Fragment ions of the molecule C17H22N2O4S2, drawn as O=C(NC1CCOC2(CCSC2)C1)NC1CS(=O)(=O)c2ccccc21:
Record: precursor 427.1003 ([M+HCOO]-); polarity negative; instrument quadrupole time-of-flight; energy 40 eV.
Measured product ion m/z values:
182.028 100% (C8H8NO2S-) / 118.067 59% (C8H8N-) / 381.096 14% (C17H21N2O4S2-) / 144.045 11% (C9H6NO-) / 215.087 10% / 77.040 8% (C6H5-) / 155.017 5% (C7H7O2S-) / 317.133 3% (C17H21N2O2S-)
Collision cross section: 202.1
